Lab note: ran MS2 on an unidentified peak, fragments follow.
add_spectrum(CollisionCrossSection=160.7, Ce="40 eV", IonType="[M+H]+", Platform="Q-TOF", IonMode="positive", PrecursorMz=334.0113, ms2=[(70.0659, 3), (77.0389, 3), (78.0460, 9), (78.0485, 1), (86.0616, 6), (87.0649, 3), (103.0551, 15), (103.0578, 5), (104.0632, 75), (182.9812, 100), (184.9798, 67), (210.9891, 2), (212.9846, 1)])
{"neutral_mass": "333.0034", "precursor_ion": "C12H17BrNO3S+", "fragments": "182.9812 C8H8Br+; 104.0632 C8H8+; 103.0551 C8H7+; 86.0616 C4H8NO+; 77.0389 C6H5+; 70.0659 C4H8N+", "diagnostic_ions": "77.0389 = phenyl; 70.0659 = pyrrolinium (proline/pyrrolidine immonium)", "formula": "C12H16BrNO3S", "rdbe": "5", "groups": "alcohol; sulfonamide; benzene ring; pyrrolidine; aryl bromide", "smiles": "Cc1cc(Br)cc(C)c1S(=O)(=O)N1CCC(O)C1"}
